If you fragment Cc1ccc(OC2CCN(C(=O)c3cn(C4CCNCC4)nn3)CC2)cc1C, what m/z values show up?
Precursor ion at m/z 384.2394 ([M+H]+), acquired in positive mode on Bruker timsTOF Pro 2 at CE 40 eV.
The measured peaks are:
82.066  36, 84.081  100, 96.020  3, 105.071  3, 110.061  3, 122.060  5, 123.081  3, 123.092  3, 125.046  6, 133.101  2, 135.081  6, 151.087  15, 161.097  11, 179.094  12, 204.102  5, 206.154  10
